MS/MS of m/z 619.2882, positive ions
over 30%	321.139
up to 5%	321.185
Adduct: [2M+Na]+
Neutral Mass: 298.1493
Formula: C15H20F2N2O2
Rdbe: 6
Instrument: Bruker timsTOF Pro 2
Collision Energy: 20 eV
Ccs: 232.5
